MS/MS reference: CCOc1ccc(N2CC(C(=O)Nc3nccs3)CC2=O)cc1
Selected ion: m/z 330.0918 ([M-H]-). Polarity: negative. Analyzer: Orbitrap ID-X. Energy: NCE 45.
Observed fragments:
ProductMz | Rel. Int. | label
41.998 | 5 | CNO-
65.014 | 2 | 
71.991 | 3 | 
83.991 | 8 | C3H2NS-
99.002 | 45 | C3H3N2S-
138.001 | 2 | C6H4NOS-
148.027 | 2 | 
153.012 | 8 | C6H5N2OS-
161.047 | 6 | C9H7NO2-
179.999 | 14 | C7H4N2O2S-
181.007 | 100 | C7H5N2O2S-
189.042 | 7 | 
190.086 | 2 | C11H12NO2-
218.081 | 13 | C12H12NO3-
272.103 | 9 | 
330.091 | 3 | C16H16N3O3S-
